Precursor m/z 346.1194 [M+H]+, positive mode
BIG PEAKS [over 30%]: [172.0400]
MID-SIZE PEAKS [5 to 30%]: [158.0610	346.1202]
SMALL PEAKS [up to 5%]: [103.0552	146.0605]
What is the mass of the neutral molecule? 345.1113
Identify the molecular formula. C20H15N3O3
Formula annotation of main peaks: 172.0400 C10H6NO2+; 158.0610 C10H8NO+
Proposed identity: 4-(1,3-oxazol-5-yl)-N-[(5-phenyl-1,3-oxazol-2-yl)methyl]benzamide
Structure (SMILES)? O=C(NCc1ncc(-c2ccccc2)o1)c1ccc(-c2cnco2)cc1
Instrument: Bruker timsTOF Pro 2
Which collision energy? 20 eV
Collision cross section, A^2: 190.5
